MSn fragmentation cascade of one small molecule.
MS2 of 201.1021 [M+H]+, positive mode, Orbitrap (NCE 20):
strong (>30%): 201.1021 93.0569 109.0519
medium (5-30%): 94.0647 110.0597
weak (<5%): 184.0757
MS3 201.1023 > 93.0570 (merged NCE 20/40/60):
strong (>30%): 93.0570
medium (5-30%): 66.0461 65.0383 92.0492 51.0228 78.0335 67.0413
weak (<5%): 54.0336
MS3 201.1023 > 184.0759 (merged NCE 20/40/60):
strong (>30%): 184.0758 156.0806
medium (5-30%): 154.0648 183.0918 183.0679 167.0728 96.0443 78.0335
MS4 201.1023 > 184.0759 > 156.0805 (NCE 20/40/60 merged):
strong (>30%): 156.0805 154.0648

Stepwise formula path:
C12H13N2O+ -(C6H6NO)-> C6H7N+
C12H13N2O+ -(H3N)-> C12H10NO+ -(CO)-> C11H10N+
{"formula": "C12H12N2O", "smiles": "Oc1ccccc1NCc1ccccn1"}
